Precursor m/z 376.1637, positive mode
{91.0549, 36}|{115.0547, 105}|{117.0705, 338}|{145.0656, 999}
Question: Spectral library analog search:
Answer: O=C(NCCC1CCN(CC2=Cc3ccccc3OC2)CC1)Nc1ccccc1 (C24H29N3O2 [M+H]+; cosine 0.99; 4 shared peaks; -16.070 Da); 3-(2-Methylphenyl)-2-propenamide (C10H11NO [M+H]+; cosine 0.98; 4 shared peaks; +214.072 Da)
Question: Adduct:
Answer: [M+H]+
Question: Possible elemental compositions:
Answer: C20H20F3N3O (+1.5 ppm), C12H27FN3O7P (-1.7 ppm), C14H25ClF3N3O3 (+7.4 ppm), C11H24ClF2N7O3 (-8.8 ppm), C21H26ClNO3 (-9.9 ppm); 83 CHNOPSFCl formulas within 10 ppm
Question: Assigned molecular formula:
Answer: C20H20F3N3O
Question: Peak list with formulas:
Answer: 145.0656 C10H9O+, 115.0547 C9H7+
Question: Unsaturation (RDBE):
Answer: 11
Question: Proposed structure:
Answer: O=C(c1cccc2c1CCC2)N1CCN(c2ccc(C(F)(F)F)cn2)CC1
Question: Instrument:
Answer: Bruker timsTOF Pro 2
Question: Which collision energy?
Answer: 40 eV
Question: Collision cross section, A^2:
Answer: 183.3
